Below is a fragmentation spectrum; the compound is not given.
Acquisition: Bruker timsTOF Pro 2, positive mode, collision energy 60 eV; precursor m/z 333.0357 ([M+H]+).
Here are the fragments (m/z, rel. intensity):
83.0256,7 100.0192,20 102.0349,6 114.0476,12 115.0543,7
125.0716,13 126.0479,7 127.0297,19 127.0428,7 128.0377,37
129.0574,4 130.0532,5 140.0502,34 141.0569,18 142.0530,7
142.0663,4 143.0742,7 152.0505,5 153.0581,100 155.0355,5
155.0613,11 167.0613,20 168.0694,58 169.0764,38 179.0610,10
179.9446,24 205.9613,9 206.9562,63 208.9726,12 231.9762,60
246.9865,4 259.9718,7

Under [M+H]+, neutral M equals 333.0357 - 1.0073 = 332.0284 Da.
Allowing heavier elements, C14H13BrN4O fits at +3.5 ppm (RDBE 10).
Fragment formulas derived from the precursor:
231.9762 C11H7BrN+, loss of C3H7N3O
206.9562 C8H4BrN2+, loss of C6H10N2O
179.9446 C7H3BrN+, loss of C7H11N3O
169.0764 C11H9N2+, loss of C3H5BrN2O
168.0694 C11H8N2+, loss of C3H6BrN2O
153.0581 C11H7N+, loss of C3H7BrN3O
140.0502 C10H6N+, loss of C4H8BrN3O
128.0377 C8H4N2+, loss of C6H10BrN2O
100.0192 C7H2N+, loss of C7H12BrN3O
Here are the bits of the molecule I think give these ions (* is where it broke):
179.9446 *c1cccc(Br)c1C#N
169.0764 *c1cccc(N2CCC(*)C2)c1C#N
168.0694 *c1cccc(N2CCC(*)C2)c1C#N
100.0192 *c1cccc(*)c1C#N
What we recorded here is 2-bromo-6-[3-(3-methyl-1,2,4-oxadiazol-5-yl)pyrrolidin-1-yl]benzonitrile, with formula C14H13BrN4O and SMILES Cc1noc(C2CCN(c3cccc(Br)c3C#N)C2)n1.
